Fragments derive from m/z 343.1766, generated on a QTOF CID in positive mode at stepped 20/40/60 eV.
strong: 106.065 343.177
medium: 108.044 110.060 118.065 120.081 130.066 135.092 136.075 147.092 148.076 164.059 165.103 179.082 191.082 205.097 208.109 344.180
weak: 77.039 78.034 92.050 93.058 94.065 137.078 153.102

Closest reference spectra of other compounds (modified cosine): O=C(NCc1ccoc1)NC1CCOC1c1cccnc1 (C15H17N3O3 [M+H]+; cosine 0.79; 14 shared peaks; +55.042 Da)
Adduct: [M+H]+
Determine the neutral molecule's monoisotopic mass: 342.1692
Which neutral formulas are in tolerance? C18H22N4O3 (+0.4 ppm), C15H31FO3S2 (-1.6 ppm), C14H18N10O (+8.2 ppm), C15H32Cl2N2S (+8.8 ppm), C15H32ClO4P (-9.8 ppm); 48 CHNOPSFCl formulas within 10 ppm
Which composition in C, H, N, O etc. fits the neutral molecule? C18H22N4O3
IHD? 10
Groups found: methoxy, urea, pyridine
Resolved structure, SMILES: COc1cnccc1C(C)NC(=O)NC1CCOC1c1cccnc1
